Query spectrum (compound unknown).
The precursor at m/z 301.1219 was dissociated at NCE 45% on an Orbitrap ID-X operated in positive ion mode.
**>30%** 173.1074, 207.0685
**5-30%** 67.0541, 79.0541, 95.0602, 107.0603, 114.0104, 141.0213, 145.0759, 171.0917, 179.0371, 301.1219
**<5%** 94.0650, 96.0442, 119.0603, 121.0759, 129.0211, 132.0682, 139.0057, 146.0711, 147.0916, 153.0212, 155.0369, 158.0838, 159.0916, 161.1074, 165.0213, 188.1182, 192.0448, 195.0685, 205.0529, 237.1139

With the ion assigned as [M+H]+, the free molecule has mass 301.1219 - 1.0073 = 300.1146.
Of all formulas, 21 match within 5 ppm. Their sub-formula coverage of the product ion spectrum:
C13H20N2O4S +0.8 ppm, 92%
C16H17ClN4 +1.5 ppm, 99%
C12H18FN4O2P -1.7 ppm, 99%
C13H18ClFN4O -2.3 ppm, 97%
Parsimony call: C16H17ClN4 (+1.5 ppm, RDBE 10) beats C12H18FN4O2P, which covers the fragments equally but needs more heteroatom kinds.
Fragment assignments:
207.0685 C11H12ClN2+, loss of C5H6N2
173.1074 C11H13N2+, loss of C5H5ClN2
145.0759 C9H9N2+, loss of C7H9ClN2
141.0213 C6H6ClN2+, loss of C10H12N2
107.0603 C6H7N2+, loss of C10H11ClN2
All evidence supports C16H17ClN4 with the connectivity Clc1cnccc1N1CCC2CN(c3ccccn3)CC21.
